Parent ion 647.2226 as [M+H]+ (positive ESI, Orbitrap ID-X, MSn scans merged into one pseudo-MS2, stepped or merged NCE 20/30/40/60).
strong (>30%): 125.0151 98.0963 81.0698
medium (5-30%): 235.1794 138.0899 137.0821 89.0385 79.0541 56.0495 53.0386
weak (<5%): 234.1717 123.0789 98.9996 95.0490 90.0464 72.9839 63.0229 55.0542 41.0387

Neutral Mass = 646.2163
Candidate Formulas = C35H41ClF2O3S2 (-0.1 ppm), C26H39Cl2F3N4O7 (+0.8 ppm), C30H39ClN6O4S2 (-1.5 ppm), C25H42ClF2N4O7PS (-2.3 ppm); 493 CHNOPSFCl formulas within 5 ppm
Formula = C30H39ClN6O4S2
Fragments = 125.0151 C7H6Cl+; 98.0963 C6H12N+; 81.0698 C6H9+
Diagnostic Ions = 125.0151 = chlorobenzyl
Smiles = C1(N)CCC(N(Cc2ccnc(NC)n2)S(=O)(=O)c2ccc(S(=O)(=O)N(Cc3ccc(Cl)cc3)C3CCCC3)cc2)CC1
Name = Deltasonamide 2
